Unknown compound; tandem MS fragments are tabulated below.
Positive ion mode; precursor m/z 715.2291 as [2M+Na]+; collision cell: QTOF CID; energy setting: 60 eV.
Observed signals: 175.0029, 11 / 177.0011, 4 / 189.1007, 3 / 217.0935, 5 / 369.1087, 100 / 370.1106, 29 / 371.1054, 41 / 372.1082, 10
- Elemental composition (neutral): C17H19ClN4O2
- SMILES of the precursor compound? O=C(NCc1nc(-c2cccc(Cl)c2)no1)N1CCC2(CCC2)C1
